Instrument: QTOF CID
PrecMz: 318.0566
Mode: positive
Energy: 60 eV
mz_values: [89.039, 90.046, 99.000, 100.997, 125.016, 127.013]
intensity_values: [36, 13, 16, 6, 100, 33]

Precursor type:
[M+H]+
Candidate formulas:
C12H8FN7OS (-0.6 ppm), C13H16ClNO4S (+1.5 ppm), C9H20NO5PS2 (-8.6 ppm), C14H6F3N5O (-9.8 ppm); 74 CHNOPSFCl formulas within 10 ppm
Composition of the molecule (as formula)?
C13H16ClNO4S
Product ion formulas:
125.016 C7H6Cl+; 90.046 C7H6+; 89.039 C7H5+
Molecular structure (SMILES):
O=C(CN1CCS(=O)(=O)CC1)OCc1ccccc1Cl
Compound:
(2-chlorophenyl)methyl 2-(1,1-dioxo-1lambda6-thiomorpholin-4-yl)acetate
